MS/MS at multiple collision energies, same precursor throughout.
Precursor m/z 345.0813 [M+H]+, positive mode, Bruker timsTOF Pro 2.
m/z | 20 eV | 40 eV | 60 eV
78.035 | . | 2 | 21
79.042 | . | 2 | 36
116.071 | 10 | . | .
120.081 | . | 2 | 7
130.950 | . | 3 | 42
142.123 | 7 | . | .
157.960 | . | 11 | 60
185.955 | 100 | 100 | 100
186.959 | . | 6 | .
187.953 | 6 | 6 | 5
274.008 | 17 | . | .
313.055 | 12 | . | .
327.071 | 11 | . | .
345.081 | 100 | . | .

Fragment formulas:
327.071 C14H20BrN2O2+; 313.055 C13H18BrN2O2+; 274.008 C10H13BrNO3+; 185.955 C6H5BrNO+; 157.960 C5H5BrN+; 79.042 C5H5N+; 78.035 C5H4N+
Give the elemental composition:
C14H21BrN2O3
In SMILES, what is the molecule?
COCC1CN(C(=O)c2cc(Br)cn2C)CC(C)(C)O1
